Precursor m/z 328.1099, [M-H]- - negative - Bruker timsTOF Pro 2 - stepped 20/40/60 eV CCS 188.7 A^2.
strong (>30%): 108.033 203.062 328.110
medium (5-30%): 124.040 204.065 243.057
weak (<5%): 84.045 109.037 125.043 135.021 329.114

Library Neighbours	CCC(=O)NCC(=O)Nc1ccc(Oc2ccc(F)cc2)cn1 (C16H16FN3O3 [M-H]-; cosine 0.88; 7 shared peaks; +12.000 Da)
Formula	C17H16FN3O3
Fragments	203.062 C11H8FN2O-, 124.040 C6H6NO2-, 108.033 C5H4N2O-, 84.045 C4H6NO-
Rdbe	11
Smiles	O=C(CNC(=O)C1CC1)Nc1ccc(Oc2ccc(F)cc2)cn1
